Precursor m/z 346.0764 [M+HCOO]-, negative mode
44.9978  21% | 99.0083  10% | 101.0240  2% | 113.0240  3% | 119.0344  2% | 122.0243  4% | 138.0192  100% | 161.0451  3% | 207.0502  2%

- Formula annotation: C12H15NO8
- Diagnostic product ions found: 113.0240 = hexuronic-acid or hexose ring fragment
- Suggested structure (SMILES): O=[N+]([O-])c1ccccc1OC1OC(CO)C(O)C(O)C1O
- Which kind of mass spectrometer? Orbitrap ID-X
- Which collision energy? NCE 15
